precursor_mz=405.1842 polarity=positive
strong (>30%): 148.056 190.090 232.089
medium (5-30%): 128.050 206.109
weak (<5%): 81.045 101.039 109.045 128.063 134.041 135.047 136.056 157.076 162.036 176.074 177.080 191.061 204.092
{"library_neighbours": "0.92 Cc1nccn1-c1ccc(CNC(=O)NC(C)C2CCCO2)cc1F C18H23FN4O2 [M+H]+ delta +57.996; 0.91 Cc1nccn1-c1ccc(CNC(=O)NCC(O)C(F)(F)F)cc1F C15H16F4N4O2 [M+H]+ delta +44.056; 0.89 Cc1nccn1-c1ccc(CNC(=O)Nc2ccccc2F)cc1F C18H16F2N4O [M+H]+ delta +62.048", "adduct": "[M+H]+", "neutral_mass": "404.1761", "candidate_formulas": "C13H30ClFN6O3S (-0.8 ppm), C22H21FN6O (+2.1 ppm), C18H30Cl2N4O2 (+5.8 ppm); 124 CHNOPSFCl formulas within 10 ppm", "formula": "C22H21FN6O", "precursor_ion": "C22H22FN6O+", "smiles": "Cc1nccn1-c1ccc(CNC(=O)NCc2ccc(-c3ccn[nH]3)cc2)cc1F", "instrument": "Bruker timsTOF Pro 2", "collision_energy": "60 eV", "ccs": "185.8"}
